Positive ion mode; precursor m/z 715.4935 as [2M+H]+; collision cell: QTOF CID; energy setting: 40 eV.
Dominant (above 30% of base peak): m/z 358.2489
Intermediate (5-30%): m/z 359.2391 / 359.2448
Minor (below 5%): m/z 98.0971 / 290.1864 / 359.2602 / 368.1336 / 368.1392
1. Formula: C21H31N3O2
2. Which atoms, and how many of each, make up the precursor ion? C42H63N6O4+
3. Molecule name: N-[2-methyl-5-({5-oxaspiro[3.4]octan-7-yl}amino)phenyl]-2-(piperidin-1-yl)acetamide
4. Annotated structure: Cc1ccc(NC2COC3(CCC3)C2)cc1NC(=O)CN1CCCCC1
